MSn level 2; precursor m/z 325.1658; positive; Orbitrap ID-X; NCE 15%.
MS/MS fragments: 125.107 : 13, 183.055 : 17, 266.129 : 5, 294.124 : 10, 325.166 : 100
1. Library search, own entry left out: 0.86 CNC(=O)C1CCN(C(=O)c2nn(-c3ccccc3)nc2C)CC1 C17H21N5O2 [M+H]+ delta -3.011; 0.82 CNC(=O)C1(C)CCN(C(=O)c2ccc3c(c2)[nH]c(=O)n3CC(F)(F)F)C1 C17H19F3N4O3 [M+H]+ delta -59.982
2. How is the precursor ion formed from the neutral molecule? [M+H]+
3. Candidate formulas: C18H20N4O2 (-0.3 ppm), C9H22FN8O2P (-0.7 ppm), C15H29FO2S2 (-2.4 ppm), C11H20N10S (-2.4 ppm), C12H26Cl2N6 (-3.3 ppm); 18 CHNOPSFCl formulas within 5 ppm
4. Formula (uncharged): C18H20N4O2
5. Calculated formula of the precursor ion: C18H21N4O2+
6. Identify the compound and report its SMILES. CNC(=O)C1CCCN(C(=O)c2cncnc2-c2ccccc2)C1
